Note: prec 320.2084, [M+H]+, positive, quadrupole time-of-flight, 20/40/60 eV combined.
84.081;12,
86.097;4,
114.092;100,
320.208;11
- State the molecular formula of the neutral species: C16H25N5O2
- Annotate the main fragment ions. 114.092 C6H12NO+, 86.097 C5H12N+, 84.081 C5H10N+
- Rings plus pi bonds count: 7
- Candidate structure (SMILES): CCN1CCOCC1C(=O)N1CCN(c2nccnc2C)CC1
- Structure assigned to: 4-ethyl-3-[4-(3-methylpyrazin-2-yl)piperazine-1-carbonyl]morpholine
